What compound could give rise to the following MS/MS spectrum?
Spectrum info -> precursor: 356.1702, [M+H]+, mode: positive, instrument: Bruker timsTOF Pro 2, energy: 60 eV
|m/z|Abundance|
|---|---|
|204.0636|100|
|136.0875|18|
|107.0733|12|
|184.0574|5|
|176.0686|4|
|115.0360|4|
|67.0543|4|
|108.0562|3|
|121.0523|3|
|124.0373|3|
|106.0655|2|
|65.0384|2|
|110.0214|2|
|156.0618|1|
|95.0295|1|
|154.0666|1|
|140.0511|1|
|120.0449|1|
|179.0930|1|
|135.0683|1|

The [M+H]+ assignment implies a neutral mass of 356.1702 - 1.0073 = 355.1629 Da.
Taking C16H20F3N5O from the 46 candidates at 10 ppm (+2.6 ppm error, RDBE 8).
Explaining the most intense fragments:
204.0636 C9H9F3NO+, loss of C7H12N4
184.0574 C9H8F2NO+, loss of C7H13FN4
176.0686 C8H9F3N+, loss of C8H12N4O
136.0875 C7H10N3+, loss of C9H11F3N2O
These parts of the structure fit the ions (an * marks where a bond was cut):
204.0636 *C(=O)c1cc(C)n(CC(F)(F)F)c1C
176.0686 *c1cc(C)n(CC(F)(F)F)c1C
136.0875 *CCc1nnc2n1CCC2
The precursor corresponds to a C16H20F3N5O species with structure Cc1cc(C(=O)NCCc2nnc3n2CCC3)c(C)n1CC(F)(F)F.
